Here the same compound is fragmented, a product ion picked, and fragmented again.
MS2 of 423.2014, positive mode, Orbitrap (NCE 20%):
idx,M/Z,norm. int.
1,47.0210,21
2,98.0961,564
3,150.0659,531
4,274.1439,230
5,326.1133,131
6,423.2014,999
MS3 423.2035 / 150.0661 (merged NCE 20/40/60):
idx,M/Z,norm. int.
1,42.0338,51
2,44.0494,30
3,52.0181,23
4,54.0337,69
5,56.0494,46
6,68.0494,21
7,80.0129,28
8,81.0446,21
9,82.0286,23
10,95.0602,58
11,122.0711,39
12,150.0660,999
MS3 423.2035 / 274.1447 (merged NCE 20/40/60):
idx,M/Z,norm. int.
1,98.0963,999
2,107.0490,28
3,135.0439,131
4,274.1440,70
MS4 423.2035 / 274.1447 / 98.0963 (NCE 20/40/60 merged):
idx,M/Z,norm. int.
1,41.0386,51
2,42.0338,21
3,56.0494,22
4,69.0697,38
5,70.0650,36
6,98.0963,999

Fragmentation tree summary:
C23H27N4O4+, minus C16H19NO3 gives C7H8N3O+
C23H27N4O4+, minus C7H7N3O gives C16H20NO3+, minus C10H8O3 gives C6H12N+
Precursor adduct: [M+H]+
Best-fit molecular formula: C23H26N4O4
Structure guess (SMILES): Cc1cn2nc(OCC3CCN(C(=O)CC4COc5ccccc5O4)CC3)ccc2n1
